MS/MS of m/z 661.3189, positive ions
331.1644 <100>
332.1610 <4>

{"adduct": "[2M+H]+", "formula": "C16H21F3N2O2", "precursor_ion": "C32H43F6N4O4+", "instrument": "Bruker timsTOF Pro 2", "collision_energy": "20 eV", "ccs": "235.0"}
